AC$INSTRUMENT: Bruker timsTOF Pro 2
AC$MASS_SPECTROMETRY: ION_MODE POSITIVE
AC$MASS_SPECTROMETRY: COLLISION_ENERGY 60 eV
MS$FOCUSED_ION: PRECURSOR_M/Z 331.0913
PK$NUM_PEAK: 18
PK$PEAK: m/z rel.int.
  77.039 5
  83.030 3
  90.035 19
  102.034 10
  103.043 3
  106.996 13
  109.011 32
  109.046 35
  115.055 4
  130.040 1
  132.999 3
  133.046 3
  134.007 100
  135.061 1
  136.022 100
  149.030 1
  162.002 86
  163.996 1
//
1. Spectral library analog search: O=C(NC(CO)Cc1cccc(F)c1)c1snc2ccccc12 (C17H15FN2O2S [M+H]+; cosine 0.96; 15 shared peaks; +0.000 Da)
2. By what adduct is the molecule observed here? [M+H]+
3. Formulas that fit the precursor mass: C17H15FN2O2S (+0.6 ppm), C9H14ClF3N6O2 (+6.5 ppm), C13H11FN8S (+8.7 ppm), C14H16ClF5O (+9.2 ppm); 82 CHNOPSFCl formulas within 10 ppm
4. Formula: C17H15FN2O2S
5. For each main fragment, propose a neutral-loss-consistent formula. 133.046 C9H6F+, 109.046 C7H6F+
6. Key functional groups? amide, alcohol, benzene ring, aryl fluoride
7. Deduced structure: C(c1ccc(F)cc1)C(CO)NC(=O)c1snc2ccccc12
